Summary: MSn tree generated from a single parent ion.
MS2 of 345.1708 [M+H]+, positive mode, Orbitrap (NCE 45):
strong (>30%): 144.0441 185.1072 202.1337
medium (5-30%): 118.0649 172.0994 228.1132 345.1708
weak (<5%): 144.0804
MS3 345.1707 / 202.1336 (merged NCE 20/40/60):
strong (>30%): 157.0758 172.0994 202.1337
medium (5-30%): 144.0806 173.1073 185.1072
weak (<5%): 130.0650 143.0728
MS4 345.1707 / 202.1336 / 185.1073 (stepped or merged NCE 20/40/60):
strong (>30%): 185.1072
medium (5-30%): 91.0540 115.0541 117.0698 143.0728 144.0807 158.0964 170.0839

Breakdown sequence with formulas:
C21H21N4O+, minus C9H5NO gives C12H16N3+, minus H3N gives C12H13N2+
Elemental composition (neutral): C21H20N4O. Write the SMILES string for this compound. Cn1nccc1-c1ccc(CCNC(=O)c2cc3ccccc3[nH]2)cc1. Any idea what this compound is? N-{2-[4-(1-methyl-1H-pyrazol-5-yl)phenyl]ethyl}-1H-indole-2-carboxamide.
